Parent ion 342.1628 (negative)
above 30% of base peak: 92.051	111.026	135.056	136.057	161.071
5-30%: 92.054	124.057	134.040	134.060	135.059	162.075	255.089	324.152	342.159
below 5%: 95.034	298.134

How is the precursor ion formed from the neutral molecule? [M-H]-. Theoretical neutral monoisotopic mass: 343.1696. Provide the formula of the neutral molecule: C19H22FN3O2. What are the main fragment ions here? 161.071 C9H9N2O-; 136.057 C8H7FN-; 135.056 C7H7N2O-. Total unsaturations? 10. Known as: N-{1-[5-fluoro-2-(morpholin-4-yl)phenyl]ethyl}-5-methylpyridine-3-carboxamide. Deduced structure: Cc1cncc(C(=O)NC(C)c2cc(F)ccc2N2CCOCC2)c1. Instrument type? Bruker timsTOF Pro 2. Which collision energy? 40 eV. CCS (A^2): 187.2.
